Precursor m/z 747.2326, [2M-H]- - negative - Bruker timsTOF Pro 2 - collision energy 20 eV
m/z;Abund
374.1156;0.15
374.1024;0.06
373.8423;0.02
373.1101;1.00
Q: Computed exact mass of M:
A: 374.1190
Q: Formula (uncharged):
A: C18H16F2N4O3
